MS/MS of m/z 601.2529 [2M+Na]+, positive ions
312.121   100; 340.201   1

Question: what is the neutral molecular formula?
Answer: C16H19NO4
Question: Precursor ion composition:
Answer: C32H38N2NaO8+
Question: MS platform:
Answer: Bruker timsTOF Pro 2
Question: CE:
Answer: 20 eV
Question: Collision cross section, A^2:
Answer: 226.0
